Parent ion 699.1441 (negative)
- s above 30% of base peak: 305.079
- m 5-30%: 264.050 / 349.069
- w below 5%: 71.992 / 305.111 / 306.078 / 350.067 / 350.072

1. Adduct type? [2M-H]-
2. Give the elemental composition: C16H18N2O3S2
3. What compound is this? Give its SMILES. O=C(O)c1csc(CNC(=O)C2(c3cccs3)CCCCC2)n1
4. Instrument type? Bruker timsTOF Pro 2
5. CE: 40 eV
6. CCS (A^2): 254.5
